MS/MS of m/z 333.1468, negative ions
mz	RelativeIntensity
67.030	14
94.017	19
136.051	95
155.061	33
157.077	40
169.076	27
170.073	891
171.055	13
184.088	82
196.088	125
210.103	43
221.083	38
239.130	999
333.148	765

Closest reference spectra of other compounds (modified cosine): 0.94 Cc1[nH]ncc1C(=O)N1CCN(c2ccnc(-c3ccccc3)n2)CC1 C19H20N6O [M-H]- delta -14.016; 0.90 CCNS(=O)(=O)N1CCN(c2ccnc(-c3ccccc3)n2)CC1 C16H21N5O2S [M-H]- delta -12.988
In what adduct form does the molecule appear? [M-H]-
Which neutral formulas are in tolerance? C18H18N6O (-0.4 ppm), C11H23N6O4P (+6.7 ppm), C12H20F2N6O3 (-7.2 ppm), C12H22F4N2O4 (+7.5 ppm); 47 CHNOPSFCl formulas within 10 ppm
Which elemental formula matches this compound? C18H18N6O
Major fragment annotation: 239.130 C14H15N4-, 221.083 C13H9N4-, 210.103 C13H12N3-, 196.088 C12H10N3-, 184.088 C11H10N3-, 170.073 C10H8N3-, 157.077 C10H9N2-, 136.051 C6H6N3O-
Proposed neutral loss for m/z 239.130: C4H2N2O
Calc. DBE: 13
Any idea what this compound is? 2-phenyl-4-[4-(1H-pyrazole-4-carbonyl)piperazin-1-yl]pyrimidine
Candidate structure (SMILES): O=C(c1cn[nH]c1)N1CCN(c2ccnc(-c3ccccc3)n2)CC1
Instrument: Bruker timsTOF Pro 2
CE: 40 eV
CCS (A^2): 193.0
